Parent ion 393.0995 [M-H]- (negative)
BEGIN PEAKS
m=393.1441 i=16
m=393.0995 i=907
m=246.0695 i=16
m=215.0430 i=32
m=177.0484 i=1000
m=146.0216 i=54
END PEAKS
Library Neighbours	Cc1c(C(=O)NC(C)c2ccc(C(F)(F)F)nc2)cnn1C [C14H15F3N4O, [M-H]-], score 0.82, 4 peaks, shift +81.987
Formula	C18H17F3N4OS
Precursor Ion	C18H16F3N4OS-
Fragments	177.0484 C9H9N2S-; 146.0216 C6H3F3N-
Smiles	Cc1nn(CCNC(=O)c2ccc(C(F)(F)F)nc2)c(C)c1-c1ccsc1
Instrument	Orbitrap ID-X
Collision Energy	NCE 20
